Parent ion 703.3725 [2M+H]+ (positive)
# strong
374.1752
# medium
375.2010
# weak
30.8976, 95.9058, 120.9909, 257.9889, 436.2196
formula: C22H25NO3
smiles: O=C(CCc1cccc2c1OCO2)N1CCCC1CCc1ccccc1
instrument: Bruker timsTOF Pro 2
collision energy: 40 eV
ccs: 249.7
